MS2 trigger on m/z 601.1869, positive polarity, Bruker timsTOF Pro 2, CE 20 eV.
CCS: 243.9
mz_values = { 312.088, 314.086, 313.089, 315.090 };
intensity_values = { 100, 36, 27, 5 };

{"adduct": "[2M+Na]+", "formula": "C15H16ClN3O"}
